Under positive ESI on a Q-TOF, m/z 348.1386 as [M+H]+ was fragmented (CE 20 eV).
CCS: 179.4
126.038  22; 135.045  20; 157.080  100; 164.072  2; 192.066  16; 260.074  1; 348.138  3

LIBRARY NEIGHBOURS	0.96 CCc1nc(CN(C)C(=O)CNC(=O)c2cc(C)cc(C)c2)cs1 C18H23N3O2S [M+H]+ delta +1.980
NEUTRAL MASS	347.1304
FORMULA	C17H21N3O3S
SMILES	CCc1nc(CN(C)C(=O)CNC(=O)c2ccc(OC)cc2)cs1
